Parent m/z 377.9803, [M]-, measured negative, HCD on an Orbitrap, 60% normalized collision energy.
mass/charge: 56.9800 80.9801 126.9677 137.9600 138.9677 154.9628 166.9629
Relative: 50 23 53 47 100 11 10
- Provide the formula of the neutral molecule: C15H10N2O4S3
- What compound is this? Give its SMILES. COc1ccc(N2C(=O)C(=Cc3ccc([N+](=O)[O-])s3)SC2=S)cc1
